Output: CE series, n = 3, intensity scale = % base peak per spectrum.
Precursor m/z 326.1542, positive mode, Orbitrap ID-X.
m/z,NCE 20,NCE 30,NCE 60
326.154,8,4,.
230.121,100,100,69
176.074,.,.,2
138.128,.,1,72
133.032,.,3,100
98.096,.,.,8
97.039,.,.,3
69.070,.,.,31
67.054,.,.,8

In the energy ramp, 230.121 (C11H20NO2S+) starts as the base peak and 133.032 (C5H9O2S+) ends as it.
Adduct	[M+H]+
Fragments	230.121 C11H20NO2S+; 138.128 C9H16N+; 133.032 C5H9O2S+; 69.070 C5H9+
Formula	C15H23N3O3S
Smiles	O=S1(=O)CCC(CN2CCC(COc3ncccn3)CC2)C1
